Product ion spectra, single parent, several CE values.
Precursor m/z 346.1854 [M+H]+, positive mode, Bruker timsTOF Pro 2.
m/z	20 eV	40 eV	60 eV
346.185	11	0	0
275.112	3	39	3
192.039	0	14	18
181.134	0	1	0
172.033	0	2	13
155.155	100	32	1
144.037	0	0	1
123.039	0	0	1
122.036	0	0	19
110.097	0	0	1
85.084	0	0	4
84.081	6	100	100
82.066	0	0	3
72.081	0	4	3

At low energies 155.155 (C9H19N2+) dominates the spectrum; 84.081 (C5H10N+) does so at high energies.
Q: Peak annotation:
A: 275.112 C11H14F3N4O+; 192.039 C6H5F3N3O+; 172.033 C6H4F2N3O+; 155.155 C9H19N2+; 122.036 C5H4N3O+; 84.081 C5H10N+
Q: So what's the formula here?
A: C15H22F3N5O
Q: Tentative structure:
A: O=C(Nc1ccn(CC(F)(F)F)n1)N1CCCC1CN1CCCC1
Q: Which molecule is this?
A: 2-[(pyrrolidin-1-yl)methyl]-N-[1-(2,2,2-trifluoroethyl)-1H-pyrazol-3-yl]pyrrolidine-1-carboxamide
